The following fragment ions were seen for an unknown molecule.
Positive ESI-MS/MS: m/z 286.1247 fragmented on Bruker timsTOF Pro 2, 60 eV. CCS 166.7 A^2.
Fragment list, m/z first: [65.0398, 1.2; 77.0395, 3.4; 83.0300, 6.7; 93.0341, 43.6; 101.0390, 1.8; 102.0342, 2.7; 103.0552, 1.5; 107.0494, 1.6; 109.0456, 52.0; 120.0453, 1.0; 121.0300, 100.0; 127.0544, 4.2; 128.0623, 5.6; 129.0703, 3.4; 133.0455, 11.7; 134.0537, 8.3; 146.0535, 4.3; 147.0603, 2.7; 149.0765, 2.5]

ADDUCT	[M+H]+
NEUTRAL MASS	285.1165
PRECURSOR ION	C17H17FNO2+
FRAGMENTS	133.0455 C9H6F+; 121.0300 C7H5O2+; 109.0456 C7H6F+
DIAGNOSTIC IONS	109.0456 = fluorobenzyl
FORMULA	C17H16FNO2
RDBE	10
GROUPS	amide; phenol; benzene ring; pyrrolidine; aryl fluoride
SMILES	O=C(c1ccccc1O)N1CCC(c2cccc(F)c2)C1
